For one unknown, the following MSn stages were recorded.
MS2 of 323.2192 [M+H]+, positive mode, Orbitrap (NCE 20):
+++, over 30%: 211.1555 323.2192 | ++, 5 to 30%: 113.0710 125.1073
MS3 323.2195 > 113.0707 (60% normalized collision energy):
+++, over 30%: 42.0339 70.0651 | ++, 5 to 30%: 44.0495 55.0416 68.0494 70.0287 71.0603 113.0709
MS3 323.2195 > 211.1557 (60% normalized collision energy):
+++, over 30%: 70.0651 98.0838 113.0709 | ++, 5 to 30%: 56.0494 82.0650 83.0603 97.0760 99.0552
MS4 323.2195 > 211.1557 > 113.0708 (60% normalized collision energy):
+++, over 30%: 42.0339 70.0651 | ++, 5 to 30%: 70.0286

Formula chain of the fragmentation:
C15H27N6O2+ -(C10H18N4O)-> C5H9N2O+
C15H27N6O2+ -(C5H8N2O)-> C10H19N4O+ -(C5H10N2)-> C5H9N2O+
Formula	C15H26N6O2
Smiles	CC(C)c1nc(CN2CCN(CCN3CCNC3=O)CC2)no1
